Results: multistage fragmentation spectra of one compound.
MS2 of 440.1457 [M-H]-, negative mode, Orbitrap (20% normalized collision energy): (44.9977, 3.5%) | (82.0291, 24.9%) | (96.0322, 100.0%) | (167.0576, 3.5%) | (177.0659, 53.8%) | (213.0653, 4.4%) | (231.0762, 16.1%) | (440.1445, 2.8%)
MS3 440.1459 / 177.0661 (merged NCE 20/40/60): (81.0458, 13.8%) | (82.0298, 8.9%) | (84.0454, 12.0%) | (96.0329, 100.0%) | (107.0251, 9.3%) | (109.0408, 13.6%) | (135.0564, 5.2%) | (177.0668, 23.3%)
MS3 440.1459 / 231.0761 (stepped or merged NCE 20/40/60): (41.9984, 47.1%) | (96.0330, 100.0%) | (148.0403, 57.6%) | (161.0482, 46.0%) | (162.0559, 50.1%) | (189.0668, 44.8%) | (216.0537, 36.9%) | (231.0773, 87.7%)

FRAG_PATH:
C22H22N3O7-, minus C13H13NO5 gives C9H9N2O2-
C22H22N3O7-, minus C10H11NO4 gives C12H11N2O3-
{"formula": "C22H23N3O7", "smiles": "COc1cc(NC(=O)C2C3C=CC4(CN(c5cc(C)on5)C(=O)C24)O3)cc(OC)c1OC"}
